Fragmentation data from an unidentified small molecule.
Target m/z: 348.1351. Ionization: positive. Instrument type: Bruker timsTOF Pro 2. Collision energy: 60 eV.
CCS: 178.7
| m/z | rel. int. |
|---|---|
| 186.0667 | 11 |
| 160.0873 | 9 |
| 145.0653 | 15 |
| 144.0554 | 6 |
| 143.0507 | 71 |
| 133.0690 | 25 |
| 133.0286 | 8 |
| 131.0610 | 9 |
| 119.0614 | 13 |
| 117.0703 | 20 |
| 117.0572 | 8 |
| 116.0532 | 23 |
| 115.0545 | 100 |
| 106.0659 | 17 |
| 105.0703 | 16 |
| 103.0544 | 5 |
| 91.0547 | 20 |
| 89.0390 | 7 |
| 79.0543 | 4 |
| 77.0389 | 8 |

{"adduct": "[M+H]+", "formula": "C20H17N3O3", "smiles": "CC1(C(=O)Nc2ccnn2-c2ccccc2)Cc2ccccc2C(=O)O1"}
